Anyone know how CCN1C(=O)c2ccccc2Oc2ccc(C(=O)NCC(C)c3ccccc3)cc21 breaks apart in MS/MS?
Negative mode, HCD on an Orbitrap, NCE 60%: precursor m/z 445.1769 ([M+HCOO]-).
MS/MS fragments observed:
strong (>30%): 44.9977
medium (5-30%): 209.0480 [C13H7NO2-] 238.0874 [C15H12NO2-] 256.0983
weak (<5%): 210.0558 [C13H8NO2-] 212.0718 [C13H10NO2-]
